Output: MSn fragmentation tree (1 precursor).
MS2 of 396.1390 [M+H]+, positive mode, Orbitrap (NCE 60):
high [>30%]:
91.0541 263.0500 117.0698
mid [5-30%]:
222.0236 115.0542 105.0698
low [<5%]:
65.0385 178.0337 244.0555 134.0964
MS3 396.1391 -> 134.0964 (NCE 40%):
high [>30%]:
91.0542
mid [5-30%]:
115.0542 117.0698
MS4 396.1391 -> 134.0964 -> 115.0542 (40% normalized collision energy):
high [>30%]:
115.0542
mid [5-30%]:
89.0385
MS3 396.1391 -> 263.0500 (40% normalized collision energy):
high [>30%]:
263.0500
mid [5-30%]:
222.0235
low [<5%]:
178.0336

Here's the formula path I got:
C16H17F3N7O2+ -(C7H5F3N6O2)-> C9H12N+ -(H5N)-> C9H7+
Q: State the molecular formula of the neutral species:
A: C16H16F3N7O2
Q: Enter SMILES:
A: n1c(C(=O)NC(CO)Cc2ccccc2)nn(-c2n[nH]c(C(F)(F)F)n2)c1C
